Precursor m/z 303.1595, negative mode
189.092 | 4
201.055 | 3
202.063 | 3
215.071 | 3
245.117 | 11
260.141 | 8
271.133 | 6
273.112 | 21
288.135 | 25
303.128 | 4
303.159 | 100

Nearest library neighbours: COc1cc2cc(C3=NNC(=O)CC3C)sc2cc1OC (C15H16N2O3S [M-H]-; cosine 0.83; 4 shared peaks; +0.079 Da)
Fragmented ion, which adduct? [M-H]-
Candidate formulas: C13H25ClN4O2 (+0.6 ppm), C19H25FS (+2.2 ppm), C18H24O4 (-2.2 ppm), C11H21FN6O3 (+2.8 ppm), C11H24N6O2S (-4.5 ppm); 10 CHNOPSFCl formulas within 5 ppm
Provide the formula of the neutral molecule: C18H24O4
Neutral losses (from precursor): CH3 (a methyl radical) to 288.135, CH4O (methanol) to 271.133
Pathway, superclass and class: Terpenoids / Diterpenoids / Podocarpane diterpenoids
What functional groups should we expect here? ketone, phenol, alcohol, methoxy, benzene ring
Assigned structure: COc1cc2c(cc1O)C1(C)CCC(O)C(C)(C)C1CC2=O
What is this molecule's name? 2,6-dihydroxy-7-methoxy-1,1,4a-trimethyl-3,4,10,10a-tetrahydro-2H-phenanthren-9-one
Reported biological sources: Azadirachta indica
MS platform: Orbitrap ID-X
CE: stepped or merged NCE 20/60
